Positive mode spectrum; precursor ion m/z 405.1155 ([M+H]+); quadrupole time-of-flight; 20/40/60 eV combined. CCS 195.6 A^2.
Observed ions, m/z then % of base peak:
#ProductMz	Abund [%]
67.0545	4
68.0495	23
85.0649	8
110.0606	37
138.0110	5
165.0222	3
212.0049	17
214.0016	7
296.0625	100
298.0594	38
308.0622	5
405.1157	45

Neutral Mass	404.1074
Precursor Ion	C19H22ClN4O2S+
Fragments	296.0625 C13H15ClN3OS+, 110.0606 C6H8NO+, 68.0495 C4H6N+
Formula	C19H21ClN4O2S
Rdbe	11
Groups	thioether, benzene ring, aryl chloride
Smiles	c1(C)onc(C)c1CSc1nnc(-c2ccc(Cl)cc2)n1CC1CCCO1
